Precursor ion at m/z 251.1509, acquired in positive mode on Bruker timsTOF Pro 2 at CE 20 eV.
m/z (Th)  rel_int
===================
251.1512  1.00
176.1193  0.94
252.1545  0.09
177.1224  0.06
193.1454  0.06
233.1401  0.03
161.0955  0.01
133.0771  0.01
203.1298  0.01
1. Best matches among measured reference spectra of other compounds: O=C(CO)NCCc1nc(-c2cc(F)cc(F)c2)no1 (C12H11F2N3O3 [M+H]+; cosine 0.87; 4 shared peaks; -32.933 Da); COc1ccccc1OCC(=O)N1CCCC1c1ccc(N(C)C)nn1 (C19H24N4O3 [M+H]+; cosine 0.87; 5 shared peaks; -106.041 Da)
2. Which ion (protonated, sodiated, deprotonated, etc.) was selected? [M+H]+
3. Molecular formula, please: C12H18N4O2
4. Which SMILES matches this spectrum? CN(C)c1ccc(C2CCCN2C(=O)CO)nn1
